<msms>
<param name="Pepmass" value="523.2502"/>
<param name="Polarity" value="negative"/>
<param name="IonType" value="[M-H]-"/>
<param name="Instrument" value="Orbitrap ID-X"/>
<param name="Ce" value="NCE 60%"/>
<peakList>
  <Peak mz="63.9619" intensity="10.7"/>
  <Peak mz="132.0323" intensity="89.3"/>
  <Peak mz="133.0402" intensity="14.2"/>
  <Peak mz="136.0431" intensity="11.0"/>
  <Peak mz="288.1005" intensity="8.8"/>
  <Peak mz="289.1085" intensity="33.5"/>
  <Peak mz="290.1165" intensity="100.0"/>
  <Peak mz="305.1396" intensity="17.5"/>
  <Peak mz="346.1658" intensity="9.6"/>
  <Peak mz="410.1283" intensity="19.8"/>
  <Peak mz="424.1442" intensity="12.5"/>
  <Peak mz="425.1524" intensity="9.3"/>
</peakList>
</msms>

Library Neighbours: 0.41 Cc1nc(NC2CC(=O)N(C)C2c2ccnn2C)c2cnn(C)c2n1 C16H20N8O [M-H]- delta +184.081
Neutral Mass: 524.2570
Formula: C27H36N6O3S
Fragments: 424.1442 C21H22N5O3S-, 410.1283 C20H20N5O3S-, 63.9619 O2S-
Rdbe: 13
Smiles: Cc1cnc(Nc2ccc(OCCN3CCCC3)cc2)nc1Nc1cccc(S(=O)(=O)NC(C)(C)C)c1
Name: Fedratinib
